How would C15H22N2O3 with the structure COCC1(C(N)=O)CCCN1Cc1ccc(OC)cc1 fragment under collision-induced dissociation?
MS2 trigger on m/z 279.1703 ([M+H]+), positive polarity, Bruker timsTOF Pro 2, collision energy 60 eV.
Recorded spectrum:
65.039:3[C5H5+] 77.039:42[C6H5+] 78.046:44[C6H6+] 91.054:35[C7H7+] 106.042:9[C7H6O+] 121.065:100[C8H9O+]
Collision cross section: 163.7
